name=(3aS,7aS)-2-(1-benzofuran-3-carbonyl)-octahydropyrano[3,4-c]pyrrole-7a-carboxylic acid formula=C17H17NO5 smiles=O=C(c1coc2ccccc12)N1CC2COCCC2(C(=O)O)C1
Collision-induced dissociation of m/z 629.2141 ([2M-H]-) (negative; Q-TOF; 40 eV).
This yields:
mz,intensity,formula
117.036,4,C8H5O-
270.113,14,C16H16NO3-
314.104,100,C17H16NO5-
CCS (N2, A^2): 243.0
